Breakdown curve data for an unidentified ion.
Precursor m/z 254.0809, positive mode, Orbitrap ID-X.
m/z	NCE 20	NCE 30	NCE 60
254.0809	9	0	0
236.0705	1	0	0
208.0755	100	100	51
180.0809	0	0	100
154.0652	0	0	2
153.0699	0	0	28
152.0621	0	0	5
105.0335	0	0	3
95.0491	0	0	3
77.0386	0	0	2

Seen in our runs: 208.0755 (C14H10NO+) tops the low-energy scan, 180.0809 (C13H10N+) tops the high-energy scan.
Precursor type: [M+H]+. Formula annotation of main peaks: 208.0755 C14H10NO+, 180.0809 C13H10N+. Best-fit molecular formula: C15H11NO3. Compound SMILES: O=C(O)Cc1cccc2oc(-c3ccccc3)nc12.
